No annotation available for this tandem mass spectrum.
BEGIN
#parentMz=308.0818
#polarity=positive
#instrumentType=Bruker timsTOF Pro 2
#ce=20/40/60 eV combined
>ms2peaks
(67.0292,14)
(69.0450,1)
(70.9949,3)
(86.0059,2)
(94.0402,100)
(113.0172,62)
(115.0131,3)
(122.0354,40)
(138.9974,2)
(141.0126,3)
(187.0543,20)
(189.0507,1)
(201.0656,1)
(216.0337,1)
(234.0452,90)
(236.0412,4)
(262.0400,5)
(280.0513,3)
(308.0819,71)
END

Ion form [M+H]+; neutral M computed as 308.0818 - 1.0073 = 307.0745.
Elemental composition C12H13N5O3S (+2.0 ppm, RDBE 9), picked from 60 formulas within 10 ppm.
Taking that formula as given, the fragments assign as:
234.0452 C9H8N5OS+, loss of C3H6O2
187.0543 C7H11N2O2S+, loss of C5H3N3O
122.0354 C5H4N3O+, loss of C7H10N2O2S
113.0172 C4H5N2S+, loss of C8H9N3O3
94.0402 C4H4N3+, loss of C8H10N2O3S
Substructures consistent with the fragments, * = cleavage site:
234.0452 *Cc1csc(NC(=O)c2nccnc2N)n1
187.0543 *Nc1nc(CC(=O)OCC)cs1
122.0354 *C(=O)c1nccnc1N
113.0172 *Cc1csc(N*)n1
Here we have ethyl 2-[2-(3-aminopyrazine-2-amido)-1,3-thiazol-4-yl]acetate, C12H13N5O3S, whose SMILES is CCOC(=O)Cc1csc(NC(=O)c2nccnc2N)n1.
